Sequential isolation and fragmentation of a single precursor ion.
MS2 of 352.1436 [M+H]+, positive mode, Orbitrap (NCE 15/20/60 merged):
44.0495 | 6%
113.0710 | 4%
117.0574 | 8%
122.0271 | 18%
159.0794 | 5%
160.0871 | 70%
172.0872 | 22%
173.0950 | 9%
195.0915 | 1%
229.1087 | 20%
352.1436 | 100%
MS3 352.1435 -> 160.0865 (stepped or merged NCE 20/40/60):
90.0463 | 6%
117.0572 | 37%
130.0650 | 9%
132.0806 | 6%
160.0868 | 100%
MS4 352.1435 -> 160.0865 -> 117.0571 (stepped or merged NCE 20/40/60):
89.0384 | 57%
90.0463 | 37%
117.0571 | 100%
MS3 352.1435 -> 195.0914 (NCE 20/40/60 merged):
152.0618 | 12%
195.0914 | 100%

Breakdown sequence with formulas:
C15H22N5O3S+ -(C6H12N2O3S)-> C9H10N3+ -(CH3N2)-> C8H7N+
Identify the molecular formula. C15H21N5O3S
What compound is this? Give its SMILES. Cc1cc(-c2ccncc2)nn1CCNC(=O)CN(C)S(C)(=O)=O
